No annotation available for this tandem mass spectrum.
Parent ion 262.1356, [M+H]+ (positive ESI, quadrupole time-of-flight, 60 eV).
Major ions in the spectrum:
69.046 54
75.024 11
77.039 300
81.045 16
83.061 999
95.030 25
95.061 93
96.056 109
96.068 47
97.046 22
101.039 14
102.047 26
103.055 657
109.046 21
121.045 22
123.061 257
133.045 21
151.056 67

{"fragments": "123.061 C8H8F+, 103.055 C8H7+, 83.061 C4H7N2+", "diagnostic_ions": "109.046 = fluorobenzyl", "formula": "C14H16FN3O", "smiles": "Cn1cncc1CNC1CCOc2ccc(F)cc21"}
